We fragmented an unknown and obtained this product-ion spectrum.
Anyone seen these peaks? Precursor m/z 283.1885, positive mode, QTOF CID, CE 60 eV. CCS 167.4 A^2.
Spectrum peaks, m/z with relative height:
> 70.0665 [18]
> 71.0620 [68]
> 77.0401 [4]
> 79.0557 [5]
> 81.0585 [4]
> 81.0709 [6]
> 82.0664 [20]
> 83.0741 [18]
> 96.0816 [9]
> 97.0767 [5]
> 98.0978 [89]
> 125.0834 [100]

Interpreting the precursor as [M+H]+ gives M = 283.1885 - 1.0073, i.e. 282.1812 Da.
Searched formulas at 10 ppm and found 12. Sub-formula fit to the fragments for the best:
C9H23FN6O3 -1.2 ppm, 89%
C12H22N6O2 +2.8 ppm, 100%
C10H27N4O3P -3.0 ppm, 86%
C7H23ClN10 +5.9 ppm, 56%
C9H26N6O2S -9.1 ppm, 56%
C12H22N6O2 was retained as the molecular formula: +2.8 ppm, RDBE 5, best fragment agreement.
Assigned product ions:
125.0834 C5H9N4+, loss of C7H14N2O2
98.0978 C6H12N+, loss of C6H11N5O2
96.0816 C6H10N+, loss of C6H13N5O2
83.0741 C5H9N+, loss of C7H14N5O2
82.0664 C5H8N+, loss of C7H15N5O2
71.0620 C3H7N2+, loss of C9H16N4O2
70.0665 C4H8N+, loss of C8H15N5O2
Candidate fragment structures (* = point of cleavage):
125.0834 *Cc1nnc(N(C)C)[nH]1
98.0978 *N1CCCC(*)(C)C1
96.0816 *N1CCCC(*)(C)C1
Match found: C12H22N6O2 / C1(C)(O)CCCN(C(=O)NCc2nnc(N(C)C)[nH]2)C1
